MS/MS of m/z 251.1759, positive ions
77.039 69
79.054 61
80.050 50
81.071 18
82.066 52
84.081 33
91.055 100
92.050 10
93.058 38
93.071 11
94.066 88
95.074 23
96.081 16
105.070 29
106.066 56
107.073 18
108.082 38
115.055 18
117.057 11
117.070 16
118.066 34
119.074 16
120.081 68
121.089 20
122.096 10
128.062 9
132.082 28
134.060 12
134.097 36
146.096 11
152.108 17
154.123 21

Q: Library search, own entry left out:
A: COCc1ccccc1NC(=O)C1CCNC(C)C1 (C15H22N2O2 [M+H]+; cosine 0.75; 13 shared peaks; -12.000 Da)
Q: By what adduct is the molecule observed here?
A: [M+H]+
Q: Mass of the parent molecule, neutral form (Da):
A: 250.1681
Q: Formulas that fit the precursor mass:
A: C7H22N8S (-0.8 ppm), C14H22N2O2 (+2.0 ppm), C12H27O3P (-4.6 ppm), C13H27ClO2 (-5.3 ppm); 7 CHNOPSFCl formulas within 10 ppm
Q: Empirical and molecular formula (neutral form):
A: C14H22N2O2
Q: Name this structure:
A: (2R,3S)-2-[1-(but-2-yn-1-yl)piperidin-4-yl]oxolane-3-carboxamide
Q: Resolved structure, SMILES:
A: CC#CCN1CCC(C2OCCC2C(N)=O)CC1
Q: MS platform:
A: Bruker timsTOF Pro 2
Q: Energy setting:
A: 60 eV
Q: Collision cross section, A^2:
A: 158.4
